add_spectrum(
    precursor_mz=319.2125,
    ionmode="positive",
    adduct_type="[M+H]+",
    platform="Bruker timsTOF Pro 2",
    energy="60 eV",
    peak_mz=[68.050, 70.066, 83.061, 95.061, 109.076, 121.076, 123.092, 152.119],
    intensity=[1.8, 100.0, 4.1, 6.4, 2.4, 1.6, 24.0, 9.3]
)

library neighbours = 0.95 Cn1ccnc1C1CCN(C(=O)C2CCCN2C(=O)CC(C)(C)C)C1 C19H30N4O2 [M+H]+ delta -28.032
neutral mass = 318.2056
formula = C17H26N4O2
fragments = 152.119 C8H14N3+; 123.092 C7H11N2+; 95.061 C5H7N2+; 83.061 C4H7N2+; 70.066 C4H8N+
smiles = C1CC(C(=O)N2CCC(c3nccn3C)C2)N(C(=O)CCC)C1
name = 1-{2-[3-(1-methyl-1H-imidazol-2-yl)pyrrolidine-1-carbonyl]pyrrolidin-1-yl}butan-1-one
